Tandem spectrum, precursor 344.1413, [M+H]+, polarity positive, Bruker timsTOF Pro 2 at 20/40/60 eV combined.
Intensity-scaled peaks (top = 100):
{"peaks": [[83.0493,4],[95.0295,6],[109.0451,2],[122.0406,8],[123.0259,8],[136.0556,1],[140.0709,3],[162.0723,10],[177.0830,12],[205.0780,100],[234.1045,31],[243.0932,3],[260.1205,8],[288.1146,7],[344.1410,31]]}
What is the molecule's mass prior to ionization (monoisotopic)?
343.1332
Report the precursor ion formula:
C18H19FN3O3+
m/z 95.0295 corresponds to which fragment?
C6H4F+
Assigned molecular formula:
C18H18FN3O3
Ring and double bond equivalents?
11
Which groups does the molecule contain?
amide, benzene ring, aryl fluoride, alkyne
SMILES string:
C#CCOC(C)C(=O)N1CC(C)(c2nnc(-c3cccc(F)c3)o2)C1
